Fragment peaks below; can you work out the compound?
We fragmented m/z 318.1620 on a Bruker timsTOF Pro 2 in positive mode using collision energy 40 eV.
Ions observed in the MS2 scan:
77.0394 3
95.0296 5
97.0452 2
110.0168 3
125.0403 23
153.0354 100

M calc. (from [M+H]+): 318.1620 - 1.0073 = 317.1547 Da
Only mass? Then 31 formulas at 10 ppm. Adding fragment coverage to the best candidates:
C14H21F2N3O3 -1.2 ppm, 100%
C17H20FN3O2 +2.4 ppm, 100%
C15H25FNO3P -2.8 ppm, 100%
C12H21ClFN7 +5.1 ppm, 100%
The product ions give C17H20FN3O2 and C14H21F2N3O3 the same support; formula: C17H20FN3O2 (+2.4 ppm, RDBE 9).
Fragment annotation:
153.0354 C8H6FO2+, loss of C9H15N3
125.0403 C7H6FO+, loss of C10H15N3O
95.0296 C6H4F+, loss of C11H17N3O2
What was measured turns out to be COc1cc(C(=O)N2CCC(Cc3ncc[nH]3)CC2)ccc1F, i.e. C17H20FN3O2.
